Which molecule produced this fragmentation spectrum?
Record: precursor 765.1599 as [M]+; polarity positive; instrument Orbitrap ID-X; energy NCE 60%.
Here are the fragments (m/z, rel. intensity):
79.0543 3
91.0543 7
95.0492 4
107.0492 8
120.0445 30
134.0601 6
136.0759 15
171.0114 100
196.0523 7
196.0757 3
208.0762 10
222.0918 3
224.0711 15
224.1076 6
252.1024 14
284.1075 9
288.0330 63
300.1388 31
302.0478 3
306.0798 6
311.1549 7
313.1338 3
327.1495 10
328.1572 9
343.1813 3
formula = C37H37N2O10S3+
smiles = c1c(C[N+](CC)=C2C=CC(=C(c3ccc(N(CC)Cc4cccc(S(=O)(=O)O)c4)cc3)c3ccc(O)cc3S(=O)(=O)O)C=C2)cccc1S(=O)(=O)O
